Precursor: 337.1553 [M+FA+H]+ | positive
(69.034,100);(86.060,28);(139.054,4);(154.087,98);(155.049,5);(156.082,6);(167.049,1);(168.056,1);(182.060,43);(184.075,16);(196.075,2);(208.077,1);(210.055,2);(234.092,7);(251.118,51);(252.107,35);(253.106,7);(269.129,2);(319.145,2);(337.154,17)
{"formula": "C16H19FN2O2", "smiles": "Cc1cc(N2CCCC(O)(CO)C2)c2cccc(F)c2n1", "instrument": "Bruker timsTOF Pro 2", "collision_energy": "20/40/60 eV combined", "ccs": "189.2"}
